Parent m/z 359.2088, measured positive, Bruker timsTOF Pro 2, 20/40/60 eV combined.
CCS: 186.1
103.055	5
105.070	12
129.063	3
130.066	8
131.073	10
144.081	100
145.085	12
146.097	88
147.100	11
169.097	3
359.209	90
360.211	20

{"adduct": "[M+H]+", "formula": "C19H26N4O3", "fragments": "146.097 C10H12N+; 144.081 C10H10N+; 105.070 C8H9+", "rdbe": "9", "groups": "amide, imide, tertiary amine, urea, benzene ring", "smiles": "C(CC(=O)NC1CN(C)Cc2ccccc21)CN1C(=O)NC(C)(C)C1=O"}
